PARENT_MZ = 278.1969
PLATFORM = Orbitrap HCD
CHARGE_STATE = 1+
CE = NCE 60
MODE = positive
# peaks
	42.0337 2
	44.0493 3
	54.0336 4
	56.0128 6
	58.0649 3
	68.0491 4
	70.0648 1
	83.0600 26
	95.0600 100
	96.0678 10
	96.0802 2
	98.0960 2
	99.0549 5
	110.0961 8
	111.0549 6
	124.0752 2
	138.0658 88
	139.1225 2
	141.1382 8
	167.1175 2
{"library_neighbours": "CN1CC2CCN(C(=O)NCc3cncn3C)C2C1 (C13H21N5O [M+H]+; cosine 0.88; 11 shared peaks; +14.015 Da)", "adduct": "[M+H]+", "neutral_mass": "277.1903", "formula": "C14H23N5O", "smiles": "C12CCCN(C(=O)NCc3cncn3C)C1CN(C)C2"}
